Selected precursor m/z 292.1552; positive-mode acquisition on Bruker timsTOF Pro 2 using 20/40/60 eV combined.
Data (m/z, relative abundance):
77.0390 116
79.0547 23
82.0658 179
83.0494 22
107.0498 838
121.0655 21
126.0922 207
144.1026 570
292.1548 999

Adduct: [M+H]+
Formula: C16H21NO4
Smiles: O=C(O)CC1CCN(C(=O)CCc2ccc(O)cc2)CC1
